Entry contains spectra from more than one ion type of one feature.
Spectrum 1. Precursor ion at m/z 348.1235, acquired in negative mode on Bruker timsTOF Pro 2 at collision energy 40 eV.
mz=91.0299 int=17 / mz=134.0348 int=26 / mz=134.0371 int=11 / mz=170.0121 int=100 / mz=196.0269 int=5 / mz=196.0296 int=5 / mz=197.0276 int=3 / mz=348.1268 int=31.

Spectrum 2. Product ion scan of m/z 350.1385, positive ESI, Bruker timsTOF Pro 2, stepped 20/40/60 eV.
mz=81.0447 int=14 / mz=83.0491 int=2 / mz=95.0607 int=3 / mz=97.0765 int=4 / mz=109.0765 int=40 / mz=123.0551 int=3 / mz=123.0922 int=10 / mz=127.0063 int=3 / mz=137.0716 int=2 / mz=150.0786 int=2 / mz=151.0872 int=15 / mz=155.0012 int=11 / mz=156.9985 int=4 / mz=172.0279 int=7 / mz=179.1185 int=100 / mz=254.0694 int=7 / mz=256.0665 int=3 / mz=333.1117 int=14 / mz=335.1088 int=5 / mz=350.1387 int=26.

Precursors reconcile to 349.1308 from 348.1235 as [M-H]-, 349.1312 from 350.1385 as [M+H]+.
Formula:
C16H20ClN5O2
Product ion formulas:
from the [M+H]+ precursor, 333.1117 C16H18ClN4O2+, 179.1185 C10H15N2O+, 151.0872 C8H11N2O+, 109.0765 C6H9N2+, 81.0447 C4H5N2+
Molecule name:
5-chloro-6-{[(2R,3S)-2-(1-ethyl-1H-pyrazol-4-yl)oxan-3-yl]amino}pyridine-3-carboxamide
Which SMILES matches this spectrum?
CCn1cc(C2OCCCC2Nc2ncc(C(N)=O)cc2Cl)cn1
